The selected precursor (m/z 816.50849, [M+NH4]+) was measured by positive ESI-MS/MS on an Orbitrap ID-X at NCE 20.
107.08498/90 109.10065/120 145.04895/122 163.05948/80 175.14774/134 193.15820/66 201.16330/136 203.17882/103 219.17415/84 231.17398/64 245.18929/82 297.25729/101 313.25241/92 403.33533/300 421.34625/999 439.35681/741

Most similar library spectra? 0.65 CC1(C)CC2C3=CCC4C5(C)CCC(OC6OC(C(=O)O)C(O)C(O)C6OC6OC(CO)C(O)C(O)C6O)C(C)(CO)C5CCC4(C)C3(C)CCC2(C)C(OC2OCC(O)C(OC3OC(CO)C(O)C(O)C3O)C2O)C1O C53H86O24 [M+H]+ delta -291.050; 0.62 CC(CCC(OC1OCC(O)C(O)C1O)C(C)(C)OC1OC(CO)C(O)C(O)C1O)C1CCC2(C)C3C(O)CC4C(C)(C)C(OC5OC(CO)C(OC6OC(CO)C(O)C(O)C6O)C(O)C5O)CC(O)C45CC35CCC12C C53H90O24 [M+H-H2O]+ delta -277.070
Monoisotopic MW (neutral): 798.4766
Neutral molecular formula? C42H70O14
rdbe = 8
Molecule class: Steroids and steroid derivatives / Steroidal glycosides
SMILES: CC(=CCCC(CO)C1CCC2(C)C3CCC4C(C)(C)C(OC5OC(CO)C(O)C(O)C5O)CC(O)C45CC35CCC12C)COC1OC(CO)C(O)C(O)C1O
What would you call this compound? (24Z)-26-(Hexopyranosyloxy)-1,21-dihydroxy-9,19-cyclolanost-24-en-3-yl hexopyranoside
